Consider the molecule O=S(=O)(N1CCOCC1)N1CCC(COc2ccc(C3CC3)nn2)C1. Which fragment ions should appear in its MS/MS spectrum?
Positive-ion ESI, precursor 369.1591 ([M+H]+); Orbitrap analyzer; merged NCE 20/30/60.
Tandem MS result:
<5%: [67.0540; 86.0962; 146.0269; 148.0425]
5-30%: [55.0540; 56.0493; 82.0649; 84.0805; 86.0598; 137.0708; 282.0906]
>30%: [84.0441; 179.0484; 233.0954; 369.1584]
